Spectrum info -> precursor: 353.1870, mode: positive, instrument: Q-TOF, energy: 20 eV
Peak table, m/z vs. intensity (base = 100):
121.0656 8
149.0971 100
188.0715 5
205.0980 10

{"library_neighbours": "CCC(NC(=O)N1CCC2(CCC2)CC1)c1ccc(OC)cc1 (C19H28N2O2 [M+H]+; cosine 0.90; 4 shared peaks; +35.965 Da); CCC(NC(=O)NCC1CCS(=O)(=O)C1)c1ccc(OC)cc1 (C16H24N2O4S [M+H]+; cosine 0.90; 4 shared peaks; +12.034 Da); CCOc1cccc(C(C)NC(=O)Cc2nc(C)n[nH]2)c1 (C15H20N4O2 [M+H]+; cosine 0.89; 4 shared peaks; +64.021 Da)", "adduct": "[M+H]+", "candidate_formulas": "C20H29ClO3 (-2.3 ppm), C12H26FN6O3P (+2.6 ppm), C21H24N2O3 (+2.9 ppm), C16H24F4N2O2 (+6.6 ppm); 48 CHNOPSFCl formulas within 10 ppm", "formula": "C21H24N2O3", "fragments": "205.0980 C11H13N2O2+, 149.0971 C10H13O+, 121.0656 C8H9O+", "rdbe": "11", "smiles": "CCC(NC(=O)c1ccc2c(c1)CCN2C(C)=O)c1ccc(OC)cc1"}
